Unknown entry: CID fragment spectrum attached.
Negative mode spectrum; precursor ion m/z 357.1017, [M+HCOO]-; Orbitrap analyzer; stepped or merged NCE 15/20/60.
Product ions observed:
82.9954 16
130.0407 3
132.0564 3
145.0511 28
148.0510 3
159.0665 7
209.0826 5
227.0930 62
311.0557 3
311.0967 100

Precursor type [M+HCOO]-; M(neutral) = 357.1017 - 44.9982 = 312.1035 Da.
26 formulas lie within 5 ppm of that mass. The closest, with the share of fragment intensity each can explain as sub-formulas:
C13H14F2N4O3 +0.3 ppm, 89%
C8H20N6O3S2 -1.1 ppm, 83%
C16H16N4OS -3.2 ppm, 99%
Looks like C16H16N4OS is the answer: fragments fit, -3.2 ppm, RDBE 11.
What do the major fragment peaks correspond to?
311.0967 C16H15N4OS-, loss of formic acid from the adduct (CH2O2)
227.0930 C12H11N4O-, loss of C5H6O2S
209.0826 C12H9N4-, loss of C5H8O3S
159.0665 C8H7N4-, loss of C9H10O3S
145.0511 C7H5N4-, loss of C10H12O3S
130.0407 C7H4N3-, loss of C10H13NO3S
82.9954 C4H3S-, loss of C13H14N4O3
In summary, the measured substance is OC(CNc1ncnc2ncccc12)(c1cccs1)C1CC1, of composition C16H16N4OS.
